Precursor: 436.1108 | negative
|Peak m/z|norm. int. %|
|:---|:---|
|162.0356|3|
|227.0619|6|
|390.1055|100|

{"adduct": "[M+HCOO]-", "formula": "C22H15F2N3O2", "precursor_ion": "C23H16F2N3O4-", "neutral_losses": "CH2O2 (formic acid from the adduct) to 390.1055", "smiles": "O=C(NC(c1cccc(F)c1)c1ccccn1)c1cc(=O)[nH]c2ccc(F)cc12", "instrument": "Orbitrap ID-X", "collision_energy": "20% (normalized)"}
